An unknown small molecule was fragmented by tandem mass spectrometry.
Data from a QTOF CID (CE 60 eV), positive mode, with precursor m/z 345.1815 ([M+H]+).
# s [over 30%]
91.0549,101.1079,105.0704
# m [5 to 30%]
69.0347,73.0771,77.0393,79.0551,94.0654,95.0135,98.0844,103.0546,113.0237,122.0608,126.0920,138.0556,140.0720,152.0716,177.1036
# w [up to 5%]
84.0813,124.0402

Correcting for [M+H]+, the parent compound comes out at 345.1815 - 1.0073 = 344.1742 Da.
Considering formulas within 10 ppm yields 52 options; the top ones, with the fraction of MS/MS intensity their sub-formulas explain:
C16H25FN2O5 -1.5 ppm, 97%
C19H24N2O4 +1.8 ppm, 97%
C13H25N6O3P +4.8 ppm, 97%
C12H21FN8O3 +6.3 ppm, 97%
Equal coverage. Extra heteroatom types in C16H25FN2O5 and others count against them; C19H24N2O4 stands (+1.8 ppm, RDBE 9).
MS2 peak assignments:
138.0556 C7H8NO2+, loss of C12H17NO2
113.0237 C5H5O3+, loss of C14H20N2O
105.0704 C8H9+, loss of C11H16N2O4
103.0546 C8H7+, loss of C11H18N2O4
101.1079 C5H13N2+, loss of C14H12O4
98.0844 C5H10N2+, loss of C14H15O4
95.0135 C5H3O2+, loss of C14H22N2O2
91.0549 C7H7+, loss of C12H18N2O4; benzyl/tropylium
79.0551 C6H7+, loss of C13H18N2O4
Structural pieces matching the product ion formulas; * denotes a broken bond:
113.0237 *C(=O)C1(C(=O)O)CC1
105.0704 *CCc1ccccc1
103.0546 *CCc1ccccc1
101.1079 *N1CCCN(*)CC1
Correct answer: C(=O)(N1CCCN(C(=O)CCc2ccccc2)CC1)C1(C(=O)O)CC1 with formula C19H24N2O4
